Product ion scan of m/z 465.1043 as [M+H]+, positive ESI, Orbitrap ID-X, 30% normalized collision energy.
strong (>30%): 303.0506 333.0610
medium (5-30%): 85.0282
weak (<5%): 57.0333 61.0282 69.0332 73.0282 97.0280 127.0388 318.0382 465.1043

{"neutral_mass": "464.0955", "fragments": "333.0610 C16H13O8+, 303.0506 C15H11O7+, 85.0282 C4H5O2+", "formula": "C21H20O12", "rdbe": "12", "groups": "phenol, alcohol, glycoside, benzene ring", "name": "quercetin-3'-glucoside", "smiles": "C(O)C1OC(Oc2cc(-c3oc4cc(O)cc(O)c4c(=O)c3O)ccc2O)C(O)C(O)C1O", "reported_from": "Gossypium hirsutum, Gossypium arboreum"}
